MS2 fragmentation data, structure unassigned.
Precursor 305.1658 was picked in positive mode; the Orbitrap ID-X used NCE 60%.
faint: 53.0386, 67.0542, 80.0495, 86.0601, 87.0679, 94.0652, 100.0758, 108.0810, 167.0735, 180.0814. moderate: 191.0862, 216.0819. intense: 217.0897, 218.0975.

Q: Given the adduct [M+H]+, what is the neutral mass? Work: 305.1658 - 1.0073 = 304.1585 Da.
Exam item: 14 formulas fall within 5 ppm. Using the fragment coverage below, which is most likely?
C7H19F3N8O2 +0.7 ppm, 84%
C20H20N2O +3.2 ppm, 100%
C12H21F5N2O +3.7 ppm, 89%
C10H18F2N8O +4.5 ppm, 100%
Tie-break: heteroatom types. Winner C20H20N2O (+3.2 ppm, RDBE 12); runner-up C10H18F2N8O needs more element kinds.
Key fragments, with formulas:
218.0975 C16H12N+, loss of morpholine (C4H9NO)
217.0897 C16H11N+, loss of C4H10NO
216.0819 C16H10N+, loss of C4H11NO
100.0758 C5H10NO+, loss of C15H11N; methylene-morpholinium
86.0601 C4H8NO+, loss of C16H13N
80.0495 C5H6N+, loss of C15H15NO
67.0542 C5H7+, loss of C15H14N2O
Interpreted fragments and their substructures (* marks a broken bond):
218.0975 *CC#CCn1c2ccccc2c2ccccc21
217.0897 *CC#CCn1c2ccccc2c2ccccc21
216.0819 *CC#CCn1c2ccccc2c2ccccc21
100.0758 *CN1CCOCC1
Identification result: 4-(4-carbazol-9-ylbut-2-ynyl)morpholine (C20H20N2O) with SMILES C(#CCn1c2ccccc2c2ccccc21)CN1CCOCC1.
